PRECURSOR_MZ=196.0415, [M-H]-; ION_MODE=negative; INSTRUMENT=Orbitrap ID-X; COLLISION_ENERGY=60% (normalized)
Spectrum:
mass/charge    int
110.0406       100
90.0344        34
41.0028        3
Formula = C9H8FNO3
Fragments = 110.0406 C6H5FN-; 90.0344 C6H4N-
Smiles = CC(=O)Nc1cc(F)ccc1C(=O)O
Name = 2-Acetamido-4-fluorobenzoic acid
